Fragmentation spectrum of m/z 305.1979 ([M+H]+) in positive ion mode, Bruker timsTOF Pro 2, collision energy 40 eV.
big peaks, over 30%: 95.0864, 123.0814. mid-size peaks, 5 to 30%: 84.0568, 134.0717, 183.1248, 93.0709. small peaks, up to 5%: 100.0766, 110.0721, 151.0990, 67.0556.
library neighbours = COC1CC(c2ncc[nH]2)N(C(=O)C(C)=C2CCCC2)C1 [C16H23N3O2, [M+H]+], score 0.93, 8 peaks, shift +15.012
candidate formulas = C13H25FN4O3 (-1.5 ppm), C16H24N4O2 (+2.3 ppm), C11H24F4N4O (+6.6 ppm), C15H28O6 (+6.7 ppm); 12 CHNOPSFCl formulas within 10 ppm
formula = C16H24N4O2
precursor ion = C16H25N4O2+
groups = amide, methoxy, pyrrolidine
smiles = COC1CC(c2nc(C)n[nH]2)N(C(=O)C(C)=C2CCCC2)C1
